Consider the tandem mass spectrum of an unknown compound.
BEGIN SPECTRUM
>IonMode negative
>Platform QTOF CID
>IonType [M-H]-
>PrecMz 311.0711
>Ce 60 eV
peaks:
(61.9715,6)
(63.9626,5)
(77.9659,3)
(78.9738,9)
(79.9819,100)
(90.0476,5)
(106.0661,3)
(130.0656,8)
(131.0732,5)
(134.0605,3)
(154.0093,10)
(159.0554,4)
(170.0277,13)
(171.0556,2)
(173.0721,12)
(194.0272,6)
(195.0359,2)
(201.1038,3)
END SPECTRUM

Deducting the [M-H]- adduct from the precursor gives 311.0711 + 1.0073 = 312.0784 Da.
Within 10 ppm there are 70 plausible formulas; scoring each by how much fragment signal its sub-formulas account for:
C12H14FN4O3P -1.2 ppm, 97%
C13H16N2O5S +1.2 ppm, 100%
C8H17ClN6O3S +4.0 ppm, 96%
C9H15F2N4O4P -4.9 ppm, 96%
Flag: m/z 63.9626 has no C12H14FN4O3P-derived formula; C13H16N2O5S gives O2S-.
On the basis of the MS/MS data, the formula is C13H16N2O5S (+1.2 ppm; 7 rings and double bonds).
How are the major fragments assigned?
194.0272 C9H8NO2S-, loss of C4H7NO3
170.0277 C7H8NO2S-, loss of C6H7NO3
154.0093 C7H6O2S-, loss of C6H9N2O3
130.0656 C9H8N-, loss of C4H7NO5S
79.9819 H2NO2S-, loss of C13H13NO3
78.9738 HNO2S-, loss of C13H14NO3
61.9715 NOS-, loss of C13H15NO4
Fragment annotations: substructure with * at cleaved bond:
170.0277 *c1ccc(S(N)(=O)=O)c(C)c1
154.0093 *c1ccc(S(*)(=O)=O)c(C)c1
79.9819 *S(N)(=O)=O
78.9738 *S(N)(=O)=O
What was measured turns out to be Cc1cc(C(=O)N2CCCC2C(=O)O)ccc1S(N)(=O)=O, i.e. C13H16N2O5S.
Caveat: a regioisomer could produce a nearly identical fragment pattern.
